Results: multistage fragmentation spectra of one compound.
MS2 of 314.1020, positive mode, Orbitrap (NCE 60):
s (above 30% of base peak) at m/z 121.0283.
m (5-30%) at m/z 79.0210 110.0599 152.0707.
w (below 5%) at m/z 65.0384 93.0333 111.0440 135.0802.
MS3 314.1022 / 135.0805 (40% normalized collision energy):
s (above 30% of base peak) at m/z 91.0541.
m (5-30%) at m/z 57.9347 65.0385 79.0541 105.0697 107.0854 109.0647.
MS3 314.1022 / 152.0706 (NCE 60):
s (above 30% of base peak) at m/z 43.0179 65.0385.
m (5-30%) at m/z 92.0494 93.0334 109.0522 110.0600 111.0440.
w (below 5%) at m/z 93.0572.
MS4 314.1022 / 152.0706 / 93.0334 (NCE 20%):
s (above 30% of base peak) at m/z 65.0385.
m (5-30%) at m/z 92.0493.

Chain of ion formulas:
C17H16NO5+, minus C9H6O3 gives C8H10NO2+, minus C2H5NO gives C6H5O+
1. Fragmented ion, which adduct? [M+H]+
2. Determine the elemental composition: C17H15NO5
3. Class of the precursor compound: Phenylpropanoids and polyketides > Depsides and depsidones
4. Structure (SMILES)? CC(=O)Nc1ccc(OC(=O)c2ccccc2OC(C)=O)cc1
5. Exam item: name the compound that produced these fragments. Benorilate
